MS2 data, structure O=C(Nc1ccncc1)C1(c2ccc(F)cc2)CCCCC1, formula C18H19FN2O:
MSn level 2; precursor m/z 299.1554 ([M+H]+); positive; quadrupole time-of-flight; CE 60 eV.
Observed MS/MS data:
strong (>30%): 109.045 [C7H6F+]
medium (5-30%): 83.029 95.061 [C5H7N2+]
weak (<5%): 78.034 [C5H4N+] 115.055 [C9H7+] 135.061 [C9H8F+]
